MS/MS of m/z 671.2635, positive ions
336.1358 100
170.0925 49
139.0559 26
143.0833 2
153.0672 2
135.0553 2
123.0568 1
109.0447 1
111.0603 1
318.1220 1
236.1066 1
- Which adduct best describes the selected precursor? [2M+H]+
- Which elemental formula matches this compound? C16H18FN3O4
- MS2 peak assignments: 336.1358 C16H19FN3O4+; 170.0925 C7H12N3O2+; 139.0559 C8H8FO+
- Give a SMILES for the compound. COc1ccc(F)cc1CC(=O)NC1COCC1Oc1cn[nH]c1
- Which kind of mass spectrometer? Bruker timsTOF Pro 2
- Which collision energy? 20/40/60 eV combined
- Collision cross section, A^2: 235.2
